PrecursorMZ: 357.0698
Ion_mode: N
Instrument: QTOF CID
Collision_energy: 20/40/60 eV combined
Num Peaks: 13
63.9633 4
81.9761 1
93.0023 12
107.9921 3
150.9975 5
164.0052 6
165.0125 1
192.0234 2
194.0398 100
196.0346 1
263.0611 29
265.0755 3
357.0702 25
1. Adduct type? [M-H]-
2. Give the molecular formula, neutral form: C13H18N4O4S2
3. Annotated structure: CCS(=O)(=O)N(C)CC(=O)N(C)Cc1nc2ccsc2c(=O)[nH]1
